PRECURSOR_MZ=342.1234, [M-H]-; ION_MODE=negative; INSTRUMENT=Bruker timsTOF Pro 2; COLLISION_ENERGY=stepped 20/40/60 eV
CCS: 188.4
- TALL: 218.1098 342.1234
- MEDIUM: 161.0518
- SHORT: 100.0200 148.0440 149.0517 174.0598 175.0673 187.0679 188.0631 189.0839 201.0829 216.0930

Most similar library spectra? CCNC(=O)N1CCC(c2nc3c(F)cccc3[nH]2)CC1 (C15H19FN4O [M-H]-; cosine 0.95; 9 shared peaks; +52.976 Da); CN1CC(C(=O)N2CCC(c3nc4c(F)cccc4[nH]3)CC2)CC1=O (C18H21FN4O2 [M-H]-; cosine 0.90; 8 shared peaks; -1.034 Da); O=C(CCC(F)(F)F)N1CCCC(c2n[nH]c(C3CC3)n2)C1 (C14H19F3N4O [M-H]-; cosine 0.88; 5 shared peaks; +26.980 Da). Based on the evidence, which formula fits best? C16H17F4N3O. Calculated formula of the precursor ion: C16H16F4N3O-. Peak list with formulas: 218.1098 C12H13FN3-; 216.0930 C12H11FN3-; 174.0598 C10H7FN2-; 161.0518 C9H6FN2-. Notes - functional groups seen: amide; benzene ring; piperidine; imidazole; trifluoromethyl; aryl fluoride. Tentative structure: O=C(CCC(F)(F)F)N1CCC(c2nc3c(F)cccc3[nH]2)CC1. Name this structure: 4,4,4-trifluoro-1-[4-(4-fluoro-1H-1,3-benzodiazol-2-yl)piperidin-1-yl]butan-1-one.
